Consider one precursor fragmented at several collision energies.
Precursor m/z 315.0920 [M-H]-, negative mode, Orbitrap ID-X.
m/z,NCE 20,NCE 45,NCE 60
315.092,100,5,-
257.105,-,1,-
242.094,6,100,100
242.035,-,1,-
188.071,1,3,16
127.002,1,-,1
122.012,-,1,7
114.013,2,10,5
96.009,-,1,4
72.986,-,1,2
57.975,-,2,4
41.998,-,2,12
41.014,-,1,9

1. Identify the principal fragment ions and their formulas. 188.071 C11H10NO2-, 41.998 CNO-
2. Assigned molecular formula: C15H16N4O2S
3. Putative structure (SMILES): Cc1nnc(NC(=O)C2CC(=O)N(Cc3ccccc3)C2)s1
